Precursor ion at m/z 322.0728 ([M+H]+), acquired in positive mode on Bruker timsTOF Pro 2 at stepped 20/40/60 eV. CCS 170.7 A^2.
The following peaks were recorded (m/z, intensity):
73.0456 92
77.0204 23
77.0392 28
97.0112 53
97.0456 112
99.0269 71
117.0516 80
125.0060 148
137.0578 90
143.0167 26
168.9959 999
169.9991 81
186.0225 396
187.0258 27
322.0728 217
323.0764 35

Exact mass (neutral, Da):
321.0646
Assign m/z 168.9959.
C7H5O3S+
What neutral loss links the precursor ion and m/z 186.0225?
C6H7F3
Write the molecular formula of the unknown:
C13H14F3NO3S
Which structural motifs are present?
carboxylic acid; amide; thiophene; trifluoromethyl
Report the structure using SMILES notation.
Cc1cc(C(=O)NC(CC(F)(F)F)C2CC2)sc1C(=O)O
